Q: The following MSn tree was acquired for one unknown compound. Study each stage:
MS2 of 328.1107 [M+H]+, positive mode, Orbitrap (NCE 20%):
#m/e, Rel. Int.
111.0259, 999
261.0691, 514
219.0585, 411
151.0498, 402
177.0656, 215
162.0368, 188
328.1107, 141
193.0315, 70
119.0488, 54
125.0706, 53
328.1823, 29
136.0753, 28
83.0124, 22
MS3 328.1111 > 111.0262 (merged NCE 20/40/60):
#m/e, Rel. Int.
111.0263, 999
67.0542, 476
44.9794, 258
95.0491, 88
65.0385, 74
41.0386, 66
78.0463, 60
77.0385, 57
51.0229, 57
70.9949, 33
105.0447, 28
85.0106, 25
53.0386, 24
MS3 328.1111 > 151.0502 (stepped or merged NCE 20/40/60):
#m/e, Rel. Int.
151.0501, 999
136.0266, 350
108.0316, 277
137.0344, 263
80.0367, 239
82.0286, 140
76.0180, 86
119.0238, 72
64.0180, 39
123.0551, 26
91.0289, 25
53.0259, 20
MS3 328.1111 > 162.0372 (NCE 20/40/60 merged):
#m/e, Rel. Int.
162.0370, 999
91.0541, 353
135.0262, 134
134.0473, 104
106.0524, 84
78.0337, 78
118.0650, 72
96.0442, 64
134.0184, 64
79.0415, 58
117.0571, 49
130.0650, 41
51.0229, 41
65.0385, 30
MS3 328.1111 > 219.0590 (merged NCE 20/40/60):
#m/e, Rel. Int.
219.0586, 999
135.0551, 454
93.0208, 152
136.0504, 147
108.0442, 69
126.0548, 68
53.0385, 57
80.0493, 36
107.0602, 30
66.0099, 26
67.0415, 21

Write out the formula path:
C17H18N3O2S+ -(C11H11N3O2)-> C6H7S+
C17H18N3O2S+ -(C10H11NS)-> C7H7N2O2+
C17H18N3O2S+ -(C8H10N2O2)-> C9H8NS+
C17H18N3O2S+ -(C6H7NO)-> C11H11N2OS+
Which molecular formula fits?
C17H17N3O2S
Tentative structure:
COc1ccc(NC(=O)CC(c2ccsc2)n2cccc2)cn1
